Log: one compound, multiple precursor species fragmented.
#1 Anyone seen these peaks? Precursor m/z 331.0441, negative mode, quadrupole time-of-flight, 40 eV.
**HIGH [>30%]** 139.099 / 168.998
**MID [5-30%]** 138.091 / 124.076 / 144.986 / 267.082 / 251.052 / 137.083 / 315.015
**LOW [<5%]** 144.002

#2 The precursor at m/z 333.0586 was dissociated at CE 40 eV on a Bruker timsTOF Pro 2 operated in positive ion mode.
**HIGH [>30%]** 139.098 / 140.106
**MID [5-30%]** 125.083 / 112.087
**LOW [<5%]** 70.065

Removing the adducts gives 332.0514 from 331.0441 as [M-H]-; 332.0513 from 333.0586 as [M+H]+.
{"formula": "C12H14ClFN4O2S", "fragments": "from the [M+H]+ precursor, 139.098 C6H11N4+; 125.083 C5H9N4+; 112.087 C5H10N3+", "smiles": "CC(C)c1nc(NS(=O)(=O)c2cc(F)ccc2Cl)n(C)n1"}
